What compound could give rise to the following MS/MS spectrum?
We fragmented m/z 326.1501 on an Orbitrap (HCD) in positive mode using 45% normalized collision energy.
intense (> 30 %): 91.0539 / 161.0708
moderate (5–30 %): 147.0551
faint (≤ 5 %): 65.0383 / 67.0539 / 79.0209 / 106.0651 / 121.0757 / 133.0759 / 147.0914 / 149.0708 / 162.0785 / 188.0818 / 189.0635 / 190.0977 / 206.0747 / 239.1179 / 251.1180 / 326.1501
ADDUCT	[M+H]+
FORMULA	C18H19N3O3
SMILES	Cn1nccc1-c1ccc(CNC(=O)COCc2ccccc2)o1
